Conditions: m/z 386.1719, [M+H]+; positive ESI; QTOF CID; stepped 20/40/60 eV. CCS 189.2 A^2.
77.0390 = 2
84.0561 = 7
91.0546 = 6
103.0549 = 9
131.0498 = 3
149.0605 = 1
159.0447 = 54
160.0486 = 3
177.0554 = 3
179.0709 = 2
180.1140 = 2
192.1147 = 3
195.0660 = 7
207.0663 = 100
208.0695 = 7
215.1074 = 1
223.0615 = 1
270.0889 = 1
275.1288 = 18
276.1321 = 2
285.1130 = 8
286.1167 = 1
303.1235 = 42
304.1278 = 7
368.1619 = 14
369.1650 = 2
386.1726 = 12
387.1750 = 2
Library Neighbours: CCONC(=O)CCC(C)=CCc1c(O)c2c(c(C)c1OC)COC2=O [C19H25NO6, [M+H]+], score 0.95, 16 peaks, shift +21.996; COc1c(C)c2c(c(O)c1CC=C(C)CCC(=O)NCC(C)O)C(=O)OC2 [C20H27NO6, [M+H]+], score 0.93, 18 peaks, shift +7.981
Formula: C20H23N3O5
Precursor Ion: C20H24N3O5+
Fragments: 303.1235 C17H19O5+; 207.0663 C11H11O4+; 159.0447 C10H7O2+
Smiles: [nH]1cc(NC(=O)CCC(C)=CCc2c(O)c3c(c(C)c2OC)COC3=O)cn1
